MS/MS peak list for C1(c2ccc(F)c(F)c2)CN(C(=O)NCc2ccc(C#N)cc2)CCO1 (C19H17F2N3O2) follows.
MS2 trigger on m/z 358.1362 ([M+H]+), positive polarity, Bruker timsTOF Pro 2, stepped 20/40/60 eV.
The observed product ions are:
109.046 5
116.051 12
127.036 13
136.057 5
140.039 3
141.052 8
145.046 3
153.045 6
154.047 7
155.056 10
156.063 8
164.043 3
165.052 5
182.078 12
200.089 100
358.137 14
Ion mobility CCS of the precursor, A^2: 190.9
